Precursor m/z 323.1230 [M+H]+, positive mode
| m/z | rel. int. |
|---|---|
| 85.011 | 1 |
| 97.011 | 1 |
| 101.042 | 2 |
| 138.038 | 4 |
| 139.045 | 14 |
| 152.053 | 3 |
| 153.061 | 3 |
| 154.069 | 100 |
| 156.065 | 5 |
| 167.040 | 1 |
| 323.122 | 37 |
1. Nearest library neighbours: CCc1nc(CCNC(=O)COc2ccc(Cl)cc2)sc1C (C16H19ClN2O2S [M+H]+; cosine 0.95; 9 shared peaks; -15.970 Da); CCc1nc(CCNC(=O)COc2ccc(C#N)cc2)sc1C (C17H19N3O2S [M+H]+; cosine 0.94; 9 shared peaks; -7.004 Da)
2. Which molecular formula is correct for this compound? C16H19FN2O2S
3. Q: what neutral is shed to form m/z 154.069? C8H8FNO2
4. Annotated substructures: amide, benzene ring, thiazole, aryl fluoride
5. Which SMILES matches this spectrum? CCc1nc(CCNC(=O)COc2ccccc2F)sc1C
6. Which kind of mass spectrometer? Bruker timsTOF Pro 2
7. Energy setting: 20/40/60 eV combined
8. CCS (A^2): 176.1
